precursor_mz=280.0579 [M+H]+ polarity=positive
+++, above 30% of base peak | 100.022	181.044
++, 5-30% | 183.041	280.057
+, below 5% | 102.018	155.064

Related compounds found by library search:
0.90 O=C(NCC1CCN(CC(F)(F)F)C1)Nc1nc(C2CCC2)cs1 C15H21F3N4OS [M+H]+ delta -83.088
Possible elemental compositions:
C12H13N3OS2 (+2.2 ppm), C9H9ClF3N5 (+2.7 ppm), C9H6FN7O3 (-3.6 ppm), C8H14Cl2F3N3 (-3.8 ppm), C11H18ClNOS2 (-4.3 ppm); 47 CHNOPSFCl formulas within 10 ppm
What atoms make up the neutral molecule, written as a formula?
C12H13N3OS2
Precursor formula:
C12H14N3OS2+
Compound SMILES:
O=C(Nc1ccsc1)Nc1nc2c(s1)CCCC2
Instrument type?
Bruker timsTOF Pro 2
Which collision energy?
20 eV
CCS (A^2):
162.3
